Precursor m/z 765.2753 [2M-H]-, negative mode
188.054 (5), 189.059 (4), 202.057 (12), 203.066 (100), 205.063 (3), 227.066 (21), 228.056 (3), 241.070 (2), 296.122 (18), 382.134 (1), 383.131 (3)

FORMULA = C19H21N5O2S
PRECURSOR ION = C38H41N10O4S2-
SMILES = Cc1ccc(-c2csc(NC(=O)c3cn(CC4(C)COC4)nn3)n2)c(C)c1
INSTRUMENT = Bruker timsTOF Pro 2
COLLISION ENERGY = 60 eV
CCS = 271.2
